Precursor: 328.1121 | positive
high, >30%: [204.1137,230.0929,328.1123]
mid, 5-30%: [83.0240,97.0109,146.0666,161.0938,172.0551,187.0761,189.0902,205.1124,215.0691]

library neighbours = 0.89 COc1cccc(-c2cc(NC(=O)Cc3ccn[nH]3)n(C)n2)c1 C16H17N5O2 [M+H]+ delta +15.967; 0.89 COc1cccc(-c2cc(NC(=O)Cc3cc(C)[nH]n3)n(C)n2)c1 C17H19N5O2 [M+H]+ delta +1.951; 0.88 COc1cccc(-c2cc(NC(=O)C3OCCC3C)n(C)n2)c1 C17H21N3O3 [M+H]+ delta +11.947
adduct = [M+H]+
formula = C17H17N3O2S
fragments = 230.0929 C12H12N3O2+; 215.0691 C11H9N3O2+; 204.1137 C11H14N3O+; 97.0109 C5H5S+
smiles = COc1cccc(-c2cc(NC(=O)Cc3cccs3)n(C)n2)c1
instrument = Bruker timsTOF Pro 2
collision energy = 20/40/60 eV combined
ccs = 182.6
